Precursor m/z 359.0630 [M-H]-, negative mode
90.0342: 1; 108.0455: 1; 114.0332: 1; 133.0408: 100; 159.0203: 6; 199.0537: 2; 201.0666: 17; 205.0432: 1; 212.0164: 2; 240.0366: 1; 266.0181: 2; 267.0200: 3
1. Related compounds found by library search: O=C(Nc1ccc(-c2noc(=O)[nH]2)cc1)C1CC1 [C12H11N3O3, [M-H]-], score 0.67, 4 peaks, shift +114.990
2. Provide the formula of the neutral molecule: C18H17ClN2O2S
3. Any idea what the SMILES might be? c1cc(Cl)c(C(=O)Nc2cccc(NC(=O)C3CC3)c2)cc1SC
4. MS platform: Bruker timsTOF Pro 2
5. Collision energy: 60 eV
6. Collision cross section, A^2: 192.0
